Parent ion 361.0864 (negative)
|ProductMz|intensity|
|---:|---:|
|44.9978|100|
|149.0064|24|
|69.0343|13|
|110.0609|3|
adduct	[M+HCOO]-
neutral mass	316.0882
candidate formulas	C16H16N2O3S (+0.1 ppm), C11H17ClN6OS (+2.8 ppm), C11H19F3N2OS2 (-2.8 ppm), C10H19Cl2FN4O2 (+4.1 ppm), C18H17ClO3 (+5.0 ppm); 34 CHNOPSFCl formulas within 5 ppm
formula	C16H16N2O3S
smiles	Cc1noc(C)c1CC(=O)NCc1cc(-c2ccco2)cs1
instrument	Orbitrap ID-X
collision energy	NCE 60%
